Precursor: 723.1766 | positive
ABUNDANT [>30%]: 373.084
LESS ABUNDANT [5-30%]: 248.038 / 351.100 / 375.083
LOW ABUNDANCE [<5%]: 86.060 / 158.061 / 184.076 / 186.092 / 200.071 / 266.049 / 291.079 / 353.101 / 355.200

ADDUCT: [2M+Na]+
FORMULA: C16H18N2O5S
SMILES: CC(=O)Nc1ccc(S(=O)(=O)N(C)CCC(=O)O)c2ccccc12
INSTRUMENT: Bruker timsTOF Pro 2
COLLISION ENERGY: stepped 20/40/60 eV
CCS: 251.6
